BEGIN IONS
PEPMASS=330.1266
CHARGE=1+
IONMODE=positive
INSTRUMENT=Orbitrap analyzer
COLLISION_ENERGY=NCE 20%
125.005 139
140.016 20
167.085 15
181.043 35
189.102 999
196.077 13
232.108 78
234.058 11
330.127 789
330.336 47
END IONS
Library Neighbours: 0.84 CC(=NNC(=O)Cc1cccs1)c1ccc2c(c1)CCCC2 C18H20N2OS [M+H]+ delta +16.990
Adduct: [M+H]+
Candidate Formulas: C17H19N3O2S (-1.4 ppm), C15H13F2N7 (-2.2 ppm), C9H21ClFN7OS (-2.3 ppm); 27 CHNOPSFCl formulas within 5 ppm
Formula: C17H19N3O2S
Smiles: N(C(=O)CC)c1ccc(C(C)=NNC(=O)c2ccc(C)s2)cc1
